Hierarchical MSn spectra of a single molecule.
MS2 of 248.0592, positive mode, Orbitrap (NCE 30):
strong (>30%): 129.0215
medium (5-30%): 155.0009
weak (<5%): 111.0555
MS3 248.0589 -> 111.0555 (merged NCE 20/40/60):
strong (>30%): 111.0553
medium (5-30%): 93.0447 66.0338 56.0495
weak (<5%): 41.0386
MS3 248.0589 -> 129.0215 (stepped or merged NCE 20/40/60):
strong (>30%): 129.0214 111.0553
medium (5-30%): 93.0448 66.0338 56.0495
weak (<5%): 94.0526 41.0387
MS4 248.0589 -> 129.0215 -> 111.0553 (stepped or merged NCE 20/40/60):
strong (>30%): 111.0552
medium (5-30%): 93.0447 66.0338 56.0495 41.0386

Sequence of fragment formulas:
C12H11ClN3O+ -(C7H5NO)-> C5H6ClN2+
ADDUCT	[M+H]+
FORMULA	C12H10ClN3O
NAME	Forchlorfenuron
SMILES	O=C(Nc1ccccc1)Nc1ccnc(Cl)c1
